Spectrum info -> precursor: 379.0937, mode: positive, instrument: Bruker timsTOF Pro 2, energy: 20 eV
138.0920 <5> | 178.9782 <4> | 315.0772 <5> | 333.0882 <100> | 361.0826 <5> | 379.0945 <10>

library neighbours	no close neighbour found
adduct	[M+H]+
neutral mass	378.0861
candidate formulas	C15H17F3N2O4S (+0.8 ppm), C18H14ClF3N4 (+1.4 ppm), C15H20ClF5OS (+5.5 ppm), C13H11FN8O5 (+7.4 ppm), C14H16F6O5 (-10.0 ppm); 166 CHNOPSFCl formulas within 10 ppm
formula	C15H17F3N2O4S
smiles	CC(C)C(C(=O)O)N1CCC(NC(=O)c2cscc2C(F)(F)F)C1=O
